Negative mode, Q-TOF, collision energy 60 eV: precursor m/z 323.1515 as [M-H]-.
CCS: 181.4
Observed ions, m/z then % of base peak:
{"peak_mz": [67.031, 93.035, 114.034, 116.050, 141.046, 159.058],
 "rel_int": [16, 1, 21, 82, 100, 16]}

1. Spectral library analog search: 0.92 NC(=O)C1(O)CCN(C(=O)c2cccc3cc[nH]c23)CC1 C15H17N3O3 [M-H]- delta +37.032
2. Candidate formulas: C9H22FN8O2P (+0.1 ppm), C18H20N4O2 (+0.5 ppm), C15H21FN4O3 (-3.1 ppm); 33 CHNOPSFCl formulas within 10 ppm
3. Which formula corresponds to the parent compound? C18H20N4O2
4. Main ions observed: 159.058 C9H7N2O-; 141.046 C9H5N2-; 116.050 C8H6N-; 114.034 C8H4N-; 67.031 C3H3N2-
5. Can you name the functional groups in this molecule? amide, alcohol, benzene ring, indole, pyrazole
6. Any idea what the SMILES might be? O=C(NC1CC(Cn2cccn2)CC1O)c1cccc2cc[nH]c12
